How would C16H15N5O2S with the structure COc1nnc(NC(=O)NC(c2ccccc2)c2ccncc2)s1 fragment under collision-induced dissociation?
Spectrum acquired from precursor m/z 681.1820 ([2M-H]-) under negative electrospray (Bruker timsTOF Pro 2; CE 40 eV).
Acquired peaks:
#mass	INTENSITY	annotation
340.0875	100	C16H14N5O2S-
308.0613	22	C15H10N5OS-
276.0901	6
209.0724	12	C13H9N2O-
130.0074	89	C3H4N3OS-
97.9816	9	C2N3S-
